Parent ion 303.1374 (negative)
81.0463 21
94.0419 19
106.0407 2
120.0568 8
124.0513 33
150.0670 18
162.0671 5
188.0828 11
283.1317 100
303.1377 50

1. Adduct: [M-H]-
2. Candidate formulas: C14H17FN6O (-0.4 ppm), C8H22ClFN6O3 (+6.8 ppm), C14H20N6S (-7.7 ppm); 30 CHNOPSFCl formulas within 10 ppm
3. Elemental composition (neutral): C14H17FN6O
4. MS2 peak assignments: 283.1317 C14H15N6O-; 188.0828 C10H10N3O-; 162.0671 C8H8N3O-; 150.0670 C7H8N3O-; 124.0513 C5H6N3O-; 120.0568 C6H6N3-; 81.0463 C4H5N2-
5. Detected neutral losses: FH (hydrogen fluoride) to 283.1317
6. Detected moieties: amide, pyrrolidine, imidazole
7. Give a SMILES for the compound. Cc1nc(C(=O)NCC2CC(F)CN2c2cccnn2)c[nH]1
8. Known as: N-{[(2S,4S)-4-fluoro-1-(pyridazin-3-yl)pyrrolidin-2-yl]methyl}-2-methyl-1H-imidazole-4-carboxamide
9. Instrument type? Bruker timsTOF Pro 2
10. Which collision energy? 20/40/60 eV combined
11. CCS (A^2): 176.1
